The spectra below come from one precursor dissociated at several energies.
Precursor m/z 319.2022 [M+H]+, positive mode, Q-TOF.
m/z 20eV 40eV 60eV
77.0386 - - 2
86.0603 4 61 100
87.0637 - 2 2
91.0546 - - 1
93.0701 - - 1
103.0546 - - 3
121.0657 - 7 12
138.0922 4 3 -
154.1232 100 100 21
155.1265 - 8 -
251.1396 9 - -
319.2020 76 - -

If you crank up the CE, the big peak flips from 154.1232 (C9H16NO+) to 86.0603 (C4H8NO+).
FORMULA	C18H26N2O3
SMILES	C(Cc1cccc(O)c1)NC(=O)C1COCCN1C1CCCC1
